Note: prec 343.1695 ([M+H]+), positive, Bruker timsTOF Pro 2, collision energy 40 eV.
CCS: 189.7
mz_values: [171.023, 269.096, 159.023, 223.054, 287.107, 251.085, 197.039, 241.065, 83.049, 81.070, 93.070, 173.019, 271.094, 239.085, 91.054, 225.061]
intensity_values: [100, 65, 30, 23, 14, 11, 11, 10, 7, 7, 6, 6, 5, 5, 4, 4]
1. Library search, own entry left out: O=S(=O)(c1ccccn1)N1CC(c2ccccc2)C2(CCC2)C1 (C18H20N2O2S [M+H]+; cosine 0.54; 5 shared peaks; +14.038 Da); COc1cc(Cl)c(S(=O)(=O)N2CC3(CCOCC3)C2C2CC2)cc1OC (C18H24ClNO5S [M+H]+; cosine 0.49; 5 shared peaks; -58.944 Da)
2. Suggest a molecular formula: C16H26N2O4S
3. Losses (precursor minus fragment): C4H8 (butene) to 287.107
4. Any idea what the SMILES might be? Cc1nc(NCC(O)C2CCOCC2)sc1C(=O)OC(C)(C)C
5. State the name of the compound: tert-butyl 2-{[2-hydroxy-2-(oxan-4-yl)ethyl]amino}-4-methyl-1,3-thiazole-5-carboxylate
